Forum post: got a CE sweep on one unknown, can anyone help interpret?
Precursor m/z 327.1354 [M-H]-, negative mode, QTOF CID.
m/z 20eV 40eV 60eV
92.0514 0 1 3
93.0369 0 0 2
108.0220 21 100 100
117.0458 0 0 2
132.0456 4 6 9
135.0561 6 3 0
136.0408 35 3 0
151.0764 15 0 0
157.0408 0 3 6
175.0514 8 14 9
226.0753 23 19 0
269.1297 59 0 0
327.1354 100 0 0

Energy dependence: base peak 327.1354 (C18H19N2O4-) at low CE -> 108.0220 (C6H4O2-) at high CE.
fragments: 269.1297 C16H17N2O2-; 175.0514 C9H7N2O2-; 151.0764 C9H11O2-; 136.0408 C7H6NO2-; 108.0220 C6H4O2-
formula: C18H20N2O4
smiles: CCCOc1ccc(OCC(=O)Nc2ccc(C(N)=O)cc2)cc1
